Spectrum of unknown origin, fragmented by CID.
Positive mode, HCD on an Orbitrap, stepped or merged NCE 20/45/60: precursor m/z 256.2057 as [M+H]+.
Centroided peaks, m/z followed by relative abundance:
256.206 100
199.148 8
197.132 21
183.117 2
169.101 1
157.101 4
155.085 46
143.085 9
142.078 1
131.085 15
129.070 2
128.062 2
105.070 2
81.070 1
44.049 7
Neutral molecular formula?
C18H25N
Elucidated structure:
c1c(C)ccc2c1C13CCCCC1C(C2)N(C)CC3
Name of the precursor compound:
N,3-Dimethylmorphinan
